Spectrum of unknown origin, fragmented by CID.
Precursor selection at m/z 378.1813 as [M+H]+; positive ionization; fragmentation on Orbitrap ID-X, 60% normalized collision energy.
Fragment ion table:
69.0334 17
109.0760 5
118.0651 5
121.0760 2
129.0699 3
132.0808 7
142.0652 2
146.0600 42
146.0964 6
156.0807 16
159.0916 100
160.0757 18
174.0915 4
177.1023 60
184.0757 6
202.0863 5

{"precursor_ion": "C22H24N3O3+", "formula": "C22H23N3O3", "rdbe": "13", "smiles": "O=C1Cc2cc(CCCC(=O)Nc3ccccc3N3CCCC3=O)ccc2N1"}
